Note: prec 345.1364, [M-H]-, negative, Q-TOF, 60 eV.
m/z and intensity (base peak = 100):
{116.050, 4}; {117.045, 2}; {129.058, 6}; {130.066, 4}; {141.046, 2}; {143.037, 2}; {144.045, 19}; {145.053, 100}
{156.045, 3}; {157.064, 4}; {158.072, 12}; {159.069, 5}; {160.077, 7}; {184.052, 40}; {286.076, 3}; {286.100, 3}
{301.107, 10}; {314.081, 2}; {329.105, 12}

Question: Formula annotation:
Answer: C20H18N4O2
Question: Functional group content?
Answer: amide; lactam; benzene ring; pyrazole
Question: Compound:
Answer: 3,3-dimethyl-2-oxo-N-[4-(1H-pyrazol-3-yl)phenyl]-2,3-dihydro-1H-indole-5-carboxamide
Question: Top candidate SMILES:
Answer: CC1(C)C(=O)Nc2ccc(C(=O)Nc3ccc(-c4cc[nH]n4)cc3)cc21
